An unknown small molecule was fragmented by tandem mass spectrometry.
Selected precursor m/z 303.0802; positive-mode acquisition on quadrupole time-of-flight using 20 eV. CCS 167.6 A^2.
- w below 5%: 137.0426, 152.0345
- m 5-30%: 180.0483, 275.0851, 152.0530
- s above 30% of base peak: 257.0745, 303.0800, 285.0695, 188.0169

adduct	[M+H]+
precursor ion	C15H15N2O3S+
formula	C15H14N2O3S
rdbe	10
groups	carboxylic acid; amide; pyridine; pyrrolidine; thiophene
smiles	O=C(O)c1ccc(C(=O)N2CCCC2c2ccsc2)cn1
name	5-[2-(thiophen-3-yl)pyrrolidine-1-carbonyl]pyridine-2-carboxylic acid
